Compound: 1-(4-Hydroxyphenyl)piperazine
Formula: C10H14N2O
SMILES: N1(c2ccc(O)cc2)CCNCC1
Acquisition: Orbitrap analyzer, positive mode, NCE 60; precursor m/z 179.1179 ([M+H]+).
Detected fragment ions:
44.0495 412 [C2H6N+]
91.0542 1000
94.0413 792 [C6H6O+]
107.0492 370 [C7H7O+]
108.0444 732 [C6H6NO+]
134.0602 787 [C8H8NO+]
136.0760 671 [C8H10NO+]
